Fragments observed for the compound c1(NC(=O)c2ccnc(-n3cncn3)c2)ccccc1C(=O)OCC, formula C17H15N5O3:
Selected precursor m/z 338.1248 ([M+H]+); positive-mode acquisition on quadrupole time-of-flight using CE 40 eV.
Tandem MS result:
118.0408/47
146.0328/137
195.0561/90 <C12H7N2O+>
223.0506/319 <C13H7N2O2+>
237.0778/20
265.0724/1000
292.0838/33 <C15H10N5O2+>
CCS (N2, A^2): 190.4
